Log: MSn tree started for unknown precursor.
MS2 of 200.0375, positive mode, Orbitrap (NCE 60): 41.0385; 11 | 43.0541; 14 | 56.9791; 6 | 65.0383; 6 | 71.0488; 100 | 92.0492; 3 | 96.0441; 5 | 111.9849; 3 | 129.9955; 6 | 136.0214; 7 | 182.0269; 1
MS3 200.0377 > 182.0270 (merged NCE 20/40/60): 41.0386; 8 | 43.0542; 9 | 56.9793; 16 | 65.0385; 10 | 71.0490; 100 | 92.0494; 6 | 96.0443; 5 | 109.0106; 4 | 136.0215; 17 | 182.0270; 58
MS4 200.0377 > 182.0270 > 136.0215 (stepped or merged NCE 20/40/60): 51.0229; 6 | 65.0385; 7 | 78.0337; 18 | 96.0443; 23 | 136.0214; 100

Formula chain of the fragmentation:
C8H10NO3S+ -(H2O)-> C8H8NO2S+ -(CH2O2)-> C7H6NS+
{"adduct": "[M+H]+", "formula": "C8H9NO3S", "smiles": "O=C(O)c1csc(C2CCCO2)n1", "name": "2-(oxolan-2-yl)-1,3-thiazole-4-carboxylic acid"}
